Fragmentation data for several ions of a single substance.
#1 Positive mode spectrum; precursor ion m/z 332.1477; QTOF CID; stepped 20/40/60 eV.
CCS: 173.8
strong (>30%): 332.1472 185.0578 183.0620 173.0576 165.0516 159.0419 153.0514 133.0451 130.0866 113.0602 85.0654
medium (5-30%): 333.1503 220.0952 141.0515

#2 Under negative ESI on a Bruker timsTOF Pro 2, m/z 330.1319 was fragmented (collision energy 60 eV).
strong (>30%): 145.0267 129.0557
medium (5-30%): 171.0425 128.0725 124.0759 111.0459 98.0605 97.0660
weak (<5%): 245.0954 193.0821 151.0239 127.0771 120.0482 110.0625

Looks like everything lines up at 331.1404 from 332.1477 as [M+H]+, 331.1392 from 330.1319 as [M-H]- neutral.
Formula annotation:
C16H20F3NO3
Fragment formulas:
from the [M-H]- precursor, 171.0425 C9H6F3-; 145.0267 C7H4F3-; 128.0725 C6H10NO2-; 98.0605 C5H8NO-; 97.0660 C6H9O-
Inferred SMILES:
O=C(NC(CCO)c1cccc(C(F)(F)F)c1)C1CCOCC1
